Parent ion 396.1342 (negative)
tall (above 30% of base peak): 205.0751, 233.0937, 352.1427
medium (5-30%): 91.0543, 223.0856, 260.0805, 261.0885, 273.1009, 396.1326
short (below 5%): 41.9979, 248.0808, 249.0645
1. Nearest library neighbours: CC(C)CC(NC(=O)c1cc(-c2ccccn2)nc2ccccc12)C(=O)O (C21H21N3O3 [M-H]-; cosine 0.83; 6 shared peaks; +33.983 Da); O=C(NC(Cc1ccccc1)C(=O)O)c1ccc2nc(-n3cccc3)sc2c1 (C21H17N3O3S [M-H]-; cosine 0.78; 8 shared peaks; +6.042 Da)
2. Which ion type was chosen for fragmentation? [M-H]-
3. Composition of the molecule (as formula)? C24H19N3O3
4. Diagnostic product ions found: 41.9979 = cyanate
5. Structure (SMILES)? O=C(NC(Cc1ccccc1)C(=O)O)c1cc(-c2ccccn2)nc2ccccc12
6. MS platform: Orbitrap ID-X
7. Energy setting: 20% (normalized)
